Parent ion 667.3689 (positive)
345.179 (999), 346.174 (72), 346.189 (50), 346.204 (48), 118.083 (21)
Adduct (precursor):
[2M+Na]+
Give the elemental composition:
C17H26N2O4
Instrument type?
Bruker timsTOF Pro 2
CE:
40 eV
Collision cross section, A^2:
270.3
